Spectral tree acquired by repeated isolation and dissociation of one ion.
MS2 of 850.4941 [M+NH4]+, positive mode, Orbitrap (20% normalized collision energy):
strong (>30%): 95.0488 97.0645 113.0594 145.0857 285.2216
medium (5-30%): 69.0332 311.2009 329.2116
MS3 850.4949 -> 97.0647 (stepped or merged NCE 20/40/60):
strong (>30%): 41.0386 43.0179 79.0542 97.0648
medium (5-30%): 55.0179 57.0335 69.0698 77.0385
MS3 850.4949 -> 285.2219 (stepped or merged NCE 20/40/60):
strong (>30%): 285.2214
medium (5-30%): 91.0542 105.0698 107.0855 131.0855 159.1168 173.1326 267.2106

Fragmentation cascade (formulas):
C45H72NO14+ -(C39H63NO13)-> C6H9O+
C45H72NO14+ -(C25H43NO13)-> C20H29O+
1. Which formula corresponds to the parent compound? C45H68O14
2. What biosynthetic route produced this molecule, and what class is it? Terpenoids; Steroids
3. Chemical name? Marsdenoside B
4. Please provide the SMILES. C1(OC)C(O)C(C)OC(OC2C(C)OC(OC3CCC4(C)C(CCC56OC57CCC(C(C)=O)C7(C)C(OC(=O)C(C)=CC)C(OC(=O)C(C)=CC)C46)C3)CC2OC)C1O
5. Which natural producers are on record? Marsdenia tenacissima
